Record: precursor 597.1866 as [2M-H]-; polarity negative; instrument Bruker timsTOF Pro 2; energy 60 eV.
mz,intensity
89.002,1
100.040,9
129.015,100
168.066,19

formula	C14H15F2NO4
fragments	168.066 C8H10NO3-, 100.040 C4H6NO2-
smiles	O=C(CCCOc1ccc(F)cc1F)NC1(C(=O)O)CC1
